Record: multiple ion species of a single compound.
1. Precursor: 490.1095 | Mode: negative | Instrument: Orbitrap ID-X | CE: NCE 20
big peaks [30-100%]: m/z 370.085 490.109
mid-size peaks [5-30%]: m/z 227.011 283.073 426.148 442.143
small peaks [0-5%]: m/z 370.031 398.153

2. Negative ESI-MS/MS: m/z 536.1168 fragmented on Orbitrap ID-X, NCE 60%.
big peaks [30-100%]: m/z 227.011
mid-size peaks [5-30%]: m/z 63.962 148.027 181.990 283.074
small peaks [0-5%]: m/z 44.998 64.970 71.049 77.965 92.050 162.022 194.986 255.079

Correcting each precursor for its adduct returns 491.1168 from 490.1095 as [M-H]-; 491.1186 from 536.1168 as [M+HCOO]-.
Formula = C22H25N3O6S2
Smiles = COc1ccc(N2C(=O)C(C)(C)CS2(=O)=O)cc1S(=O)(=O)NCCc1c[nH]c2ccccc12
